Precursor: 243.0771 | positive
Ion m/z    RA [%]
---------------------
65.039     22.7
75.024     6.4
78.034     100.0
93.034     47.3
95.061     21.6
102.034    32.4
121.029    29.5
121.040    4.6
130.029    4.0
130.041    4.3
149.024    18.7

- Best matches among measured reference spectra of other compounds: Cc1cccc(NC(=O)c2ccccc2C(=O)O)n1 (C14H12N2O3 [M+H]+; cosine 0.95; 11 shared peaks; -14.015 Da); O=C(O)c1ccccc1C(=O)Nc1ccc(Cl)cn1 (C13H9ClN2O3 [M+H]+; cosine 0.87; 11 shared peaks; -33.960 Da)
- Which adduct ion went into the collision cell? [M+H]+
- Which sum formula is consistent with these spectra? C13H10N2O3
- Structure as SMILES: O=C(O)c1ccccc1C(=O)Nc1ccccn1
- Compound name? 2-[(pyridin-2-yl)carbamoyl]benzoic acid
- MS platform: Bruker timsTOF Pro 2
- CE: 60 eV
- Collision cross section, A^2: 147.4
